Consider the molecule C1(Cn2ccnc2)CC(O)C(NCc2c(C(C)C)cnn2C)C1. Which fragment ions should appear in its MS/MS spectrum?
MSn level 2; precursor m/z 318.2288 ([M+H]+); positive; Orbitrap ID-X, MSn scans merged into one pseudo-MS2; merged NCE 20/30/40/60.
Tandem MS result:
42.0338:4 55.0541:23 56.0494:10 69.0444:11 80.0494:10 83.0602:7 94.0651:8 95.0602:34 97.0758:7 109.0759:14 121.0759:6 122.0837:5 137.1071:100 194.1287:5 250.1914:7 318.2289:60
